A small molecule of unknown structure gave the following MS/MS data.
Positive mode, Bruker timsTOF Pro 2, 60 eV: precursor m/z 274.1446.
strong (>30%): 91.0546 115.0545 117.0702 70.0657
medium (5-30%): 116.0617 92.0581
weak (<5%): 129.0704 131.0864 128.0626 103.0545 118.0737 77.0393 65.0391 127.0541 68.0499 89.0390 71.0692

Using [M+H]+, the arithmetic 274.1446 - 1.0073 gives 273.1373 Da for M.
formula_candidates=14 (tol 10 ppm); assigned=C16H19NO3; error=+3.0 ppm; rdbe=8
Given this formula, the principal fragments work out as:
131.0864 C10H11+, loss of C6H9NO3
129.0704 C10H9+, loss of C6H11NO3
117.0702 C9H9+, loss of C7H11NO3
115.0545 C9H7+, loss of C7H13NO3
103.0545 C8H7+, loss of C8H13NO3
91.0546 C7H7+, loss of C9H13NO3; benzyl/tropylium
70.0657 C4H8N+, loss of C12H12O3; pyrrolinium (proline/pyrrolidine immonium)
The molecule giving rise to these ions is C=CC(CC(=O)N1CCCC1C(=O)O)c1ccccc1 (C16H19NO3).
